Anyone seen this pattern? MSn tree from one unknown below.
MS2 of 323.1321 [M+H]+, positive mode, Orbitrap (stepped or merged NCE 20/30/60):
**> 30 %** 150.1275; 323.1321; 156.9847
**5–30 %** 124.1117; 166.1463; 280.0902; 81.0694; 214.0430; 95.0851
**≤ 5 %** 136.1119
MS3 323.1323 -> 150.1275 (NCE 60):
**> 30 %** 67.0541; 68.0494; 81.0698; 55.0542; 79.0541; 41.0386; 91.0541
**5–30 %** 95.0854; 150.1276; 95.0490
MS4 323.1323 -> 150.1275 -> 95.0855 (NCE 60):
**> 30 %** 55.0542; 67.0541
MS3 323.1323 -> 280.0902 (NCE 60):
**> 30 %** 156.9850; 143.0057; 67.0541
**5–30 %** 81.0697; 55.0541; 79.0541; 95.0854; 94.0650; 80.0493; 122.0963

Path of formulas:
C17H21ClFN2O+ -(C7H5ClFNO)-> C10H16N+ -(C3H5N)-> C7H11+
C17H21ClFN2O+ -(C2H5N)-> C15H16ClFNO+
1. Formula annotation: C17H20ClFN2O
2. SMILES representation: O=C(c1ccc(F)cc1Cl)N1CC(N2CC3CCCC3C2)C1
